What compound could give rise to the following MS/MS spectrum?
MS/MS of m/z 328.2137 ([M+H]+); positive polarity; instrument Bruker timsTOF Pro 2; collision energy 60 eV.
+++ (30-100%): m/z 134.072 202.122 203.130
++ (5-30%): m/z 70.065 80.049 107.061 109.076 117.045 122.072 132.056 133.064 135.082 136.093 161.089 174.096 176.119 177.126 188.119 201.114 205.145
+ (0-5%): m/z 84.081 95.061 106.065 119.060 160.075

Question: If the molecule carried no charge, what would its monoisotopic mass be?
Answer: 327.2059
Question: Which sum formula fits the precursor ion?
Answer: C18H26N5O+
Question: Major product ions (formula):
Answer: 205.145 C11H17N4+; 203.130 C11H15N4+; 201.114 C11H13N4+; 176.119 C10H14N3+; 134.072 C7H8N3+; 122.072 C6H8N3+; 107.061 C6H7N2+; 80.049 C5H6N+
Question: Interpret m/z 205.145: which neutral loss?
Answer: C7H9NO
Question: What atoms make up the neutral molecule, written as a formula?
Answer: C18H25N5O
Question: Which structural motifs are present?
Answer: aniline nitrogen; urea; pyrrolidine
Question: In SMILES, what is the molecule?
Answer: O=C(NC1CC=CCC1)N1CCc2nnc(N3CCCC3)cc2C1
Question: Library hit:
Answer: N-(cyclohex-3-en-1-yl)-3-(pyrrolidin-1-yl)-5H,6H,7H,8H-pyrido[4,3-c]pyridazine-6-carboxamide
